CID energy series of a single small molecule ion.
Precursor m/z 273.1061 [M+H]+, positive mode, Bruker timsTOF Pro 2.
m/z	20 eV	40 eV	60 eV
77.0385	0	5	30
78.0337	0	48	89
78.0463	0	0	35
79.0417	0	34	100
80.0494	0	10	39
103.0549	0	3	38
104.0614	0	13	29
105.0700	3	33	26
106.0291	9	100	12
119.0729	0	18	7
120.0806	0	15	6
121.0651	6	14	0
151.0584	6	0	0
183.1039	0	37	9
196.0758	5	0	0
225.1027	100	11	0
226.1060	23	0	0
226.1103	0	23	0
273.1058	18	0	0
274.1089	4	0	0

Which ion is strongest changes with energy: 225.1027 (C14H13N2O+) at the low end, 79.0417 (C5H5N+) at the high end.
Q: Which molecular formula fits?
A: C15H16N2OS
Q: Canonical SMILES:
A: CSCc1cccc(CNC(=O)c2ccncc2)c1
